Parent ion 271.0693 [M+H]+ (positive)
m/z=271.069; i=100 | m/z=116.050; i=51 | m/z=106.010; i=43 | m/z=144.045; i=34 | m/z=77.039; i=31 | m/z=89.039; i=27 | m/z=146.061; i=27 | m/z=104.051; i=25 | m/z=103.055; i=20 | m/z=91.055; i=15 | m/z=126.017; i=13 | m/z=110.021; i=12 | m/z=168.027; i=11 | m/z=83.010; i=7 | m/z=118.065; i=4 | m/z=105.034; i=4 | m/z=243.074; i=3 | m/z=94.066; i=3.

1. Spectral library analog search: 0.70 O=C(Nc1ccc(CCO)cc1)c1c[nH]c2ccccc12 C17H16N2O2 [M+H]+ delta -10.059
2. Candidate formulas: C7H15N2O7P (+1.2 ppm), C12H9F3N2O2 (+1.5 ppm), C10H20ClO2PS (+3.7 ppm), C12H12F2N2OS (-6.7 ppm), C12H15ClN2OS (+9.9 ppm); 32 CHNOPSFCl formulas within 10 ppm
3. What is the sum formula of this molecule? C12H9F3N2O2
4. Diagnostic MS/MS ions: 77.039 = phenyl
5. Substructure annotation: amide; benzene ring; trifluoromethyl
6. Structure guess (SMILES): O=C(NCC(F)(F)F)c1cc(-c2ccccc2)no1
7. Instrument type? Bruker timsTOF Pro 2
8. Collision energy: 20/40/60 eV combined
9. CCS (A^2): 159.1
